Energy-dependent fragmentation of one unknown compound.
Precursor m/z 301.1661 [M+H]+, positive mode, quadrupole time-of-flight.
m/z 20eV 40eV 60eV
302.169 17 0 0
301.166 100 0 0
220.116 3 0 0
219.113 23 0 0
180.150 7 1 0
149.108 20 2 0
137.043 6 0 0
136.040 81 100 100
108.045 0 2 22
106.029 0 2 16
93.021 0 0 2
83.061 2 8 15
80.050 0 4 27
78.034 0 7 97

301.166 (C16H21N4O2+) dominates at low energy and 136.040 (C7H6NO2+) at high energy.
{"formula": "C16H20N4O2", "smiles": "O(C)c1ncccc1C(=O)N1CCCCC1c1ccnn1C", "name": "2-methoxy-3-[2-(1-methyl-1H-pyrazol-5-yl)piperidine-1-carbonyl]pyridine"}
